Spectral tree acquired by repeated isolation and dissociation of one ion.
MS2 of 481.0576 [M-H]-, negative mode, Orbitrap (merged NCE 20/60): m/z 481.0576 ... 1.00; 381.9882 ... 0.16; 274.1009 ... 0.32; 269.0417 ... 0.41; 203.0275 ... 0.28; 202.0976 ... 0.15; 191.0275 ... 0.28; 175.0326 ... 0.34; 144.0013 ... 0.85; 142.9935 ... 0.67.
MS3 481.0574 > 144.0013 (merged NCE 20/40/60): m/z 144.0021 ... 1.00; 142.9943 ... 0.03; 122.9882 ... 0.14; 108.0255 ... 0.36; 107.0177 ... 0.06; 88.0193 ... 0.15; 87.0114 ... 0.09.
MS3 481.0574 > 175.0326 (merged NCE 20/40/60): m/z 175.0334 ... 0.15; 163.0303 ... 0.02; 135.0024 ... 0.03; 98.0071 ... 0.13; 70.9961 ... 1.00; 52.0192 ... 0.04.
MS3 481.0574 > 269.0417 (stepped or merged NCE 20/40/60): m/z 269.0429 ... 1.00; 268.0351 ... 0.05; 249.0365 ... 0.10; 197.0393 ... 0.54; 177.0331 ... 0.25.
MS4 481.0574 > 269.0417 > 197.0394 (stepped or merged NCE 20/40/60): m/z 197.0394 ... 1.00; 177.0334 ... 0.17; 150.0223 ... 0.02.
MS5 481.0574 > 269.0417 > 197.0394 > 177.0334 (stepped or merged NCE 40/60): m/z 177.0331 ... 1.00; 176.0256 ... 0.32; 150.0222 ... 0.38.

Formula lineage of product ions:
C20H19ClFN4O3S2- -(C14H15N3O3S2)-> C6H4ClFN-
Question: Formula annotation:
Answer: C20H20ClFN4O3S2
Question: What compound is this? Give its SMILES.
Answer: Cc1csc(-c2cc(S(=O)(=O)Nc3cc(F)ccc3Cl)cn2CC(=O)N2CCCC2)n1
